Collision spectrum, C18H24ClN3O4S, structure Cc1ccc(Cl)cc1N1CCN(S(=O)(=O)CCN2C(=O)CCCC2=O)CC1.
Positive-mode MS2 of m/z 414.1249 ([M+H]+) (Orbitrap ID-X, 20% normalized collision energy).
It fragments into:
140.070=48, 204.032=100, 209.084=2, 210.092=7, 211.100=11,
414.124=89
